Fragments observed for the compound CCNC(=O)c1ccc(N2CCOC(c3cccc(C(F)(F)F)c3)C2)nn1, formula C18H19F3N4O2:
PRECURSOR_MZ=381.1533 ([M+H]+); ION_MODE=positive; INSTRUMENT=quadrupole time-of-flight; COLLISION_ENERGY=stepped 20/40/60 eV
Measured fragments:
- LARGE [above 30% of base peak]: 381.1541 [C18H20F3N4O2+]
- MEDIUM [5-30%]: 122.0712 [C6H8N3+]	193.1085 [C9H13N4O+]
- SMALL [below 5%]: 120.0564	159.0423 [C8H6F3+]	264.0739 [C13H9F3N3+]	308.0912	336.0959 [C16H13F3N3O2+]	363.1439 [C18H18F3N4O+]
